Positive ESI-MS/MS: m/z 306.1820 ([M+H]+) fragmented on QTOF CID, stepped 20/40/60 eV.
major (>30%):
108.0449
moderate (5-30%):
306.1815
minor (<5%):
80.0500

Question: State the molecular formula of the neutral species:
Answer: C16H23N3O3
Question: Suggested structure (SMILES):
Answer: Cn1ccc(C(=O)N2CCC(C3CCC(C(N)=O)O3)CC2)c1
Question: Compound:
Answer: (2R,5S)-5-[1-(1-methyl-1H-pyrrole-3-carbonyl)piperidin-4-yl]oxolane-2-carboxamide
